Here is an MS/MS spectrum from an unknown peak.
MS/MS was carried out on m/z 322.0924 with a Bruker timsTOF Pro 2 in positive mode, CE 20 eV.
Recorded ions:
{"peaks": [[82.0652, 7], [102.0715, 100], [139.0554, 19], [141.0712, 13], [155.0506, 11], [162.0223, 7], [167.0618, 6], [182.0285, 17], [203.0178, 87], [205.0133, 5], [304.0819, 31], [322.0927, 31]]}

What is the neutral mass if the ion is [M+H]+? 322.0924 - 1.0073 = 321.0851 Da.
Of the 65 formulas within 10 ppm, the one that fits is C13H17F2NO4S (+1.5 ppm, RDBE 5).
Top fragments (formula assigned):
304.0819 C13H16F2NO3S+, loss of water (H2O)
203.0178 C8H8FO3S+, loss of C5H10FNO
182.0285 C5H9FNO3S+, loss of C8H9FO
139.0554 C8H8FO+, loss of C5H10FNO3S
102.0715 C5H9FN+, loss of C8H9FO4S
Fragment-to-structure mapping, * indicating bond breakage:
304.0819 *CC1CC(F)CN1S(=O)(=O)c1ccc(OC)c(F)c1C
203.0178 *S(=O)(=O)c1ccc(OC)c(F)c1C
182.0285 *S(=O)(=O)N1CC(F)CC1CO
139.0554 *c1ccc(OC)c(F)c1C
The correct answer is [(2S,4S)-4-fluoro-1-(3-fluoro-4-methoxy-2-methylbenzenesulfonyl)pyrrolidin-2-yl]methanol, C13H17F2NO4S, SMILES COc1ccc(S(=O)(=O)N2CC(F)CC2CO)c(C)c1F.
